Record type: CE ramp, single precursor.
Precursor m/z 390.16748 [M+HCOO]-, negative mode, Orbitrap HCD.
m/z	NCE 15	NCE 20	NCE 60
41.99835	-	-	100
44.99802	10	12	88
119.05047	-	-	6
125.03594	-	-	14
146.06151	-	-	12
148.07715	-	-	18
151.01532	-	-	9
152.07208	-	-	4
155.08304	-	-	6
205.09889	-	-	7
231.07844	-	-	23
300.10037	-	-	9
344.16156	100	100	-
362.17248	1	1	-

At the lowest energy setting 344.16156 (C18H22N3O4-) is the base peak; at the highest, 41.99835 (CNO-) is.
Assigned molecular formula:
C18H23N3O4
Proposed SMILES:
CCC1(CC)NC(=O)N(CC(=O)N2CCc3ccc(O)cc3C2)C1=O
